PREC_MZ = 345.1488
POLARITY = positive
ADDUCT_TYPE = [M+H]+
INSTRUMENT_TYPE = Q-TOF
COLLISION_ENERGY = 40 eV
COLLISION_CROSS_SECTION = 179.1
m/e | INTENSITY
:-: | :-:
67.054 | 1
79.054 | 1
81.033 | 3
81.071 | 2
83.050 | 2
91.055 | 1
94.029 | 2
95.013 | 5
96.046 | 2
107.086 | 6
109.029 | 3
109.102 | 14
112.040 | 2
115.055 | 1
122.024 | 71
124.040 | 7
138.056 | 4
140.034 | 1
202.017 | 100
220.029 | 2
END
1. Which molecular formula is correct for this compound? C15H24N2O5S
2. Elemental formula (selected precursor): C15H25N2O5S+
3. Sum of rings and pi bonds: 5
4. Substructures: amide; alcohol; sulfonamide; furan
5. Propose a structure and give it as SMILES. C1(CO)CCCC(CNC(=O)c2ccc(CNS(C)(=O)=O)o2)C1
